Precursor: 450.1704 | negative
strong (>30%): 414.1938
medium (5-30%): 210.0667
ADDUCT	[M+Cl]-
FORMULA	C24H25N5O2
RDBE	15
SMILES	CC(=O)N1CC(C)(C)c2ccc(NC(=O)c3cccnc3NCc3ccncc3)cc21
INSTRUMENT	Orbitrap ID-X
COLLISION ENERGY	NCE 20%
